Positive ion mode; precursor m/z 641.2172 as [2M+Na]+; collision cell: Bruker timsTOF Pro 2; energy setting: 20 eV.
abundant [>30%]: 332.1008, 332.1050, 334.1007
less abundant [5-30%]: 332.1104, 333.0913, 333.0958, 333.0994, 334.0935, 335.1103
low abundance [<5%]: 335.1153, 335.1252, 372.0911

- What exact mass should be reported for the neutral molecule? 309.1132
- Which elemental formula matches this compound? C16H20ClNO3
- Precursor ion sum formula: C32H40Cl2N2NaO6+
- Annotate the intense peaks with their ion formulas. 332.1008 C16H20ClNNaO3+
- What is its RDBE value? 7
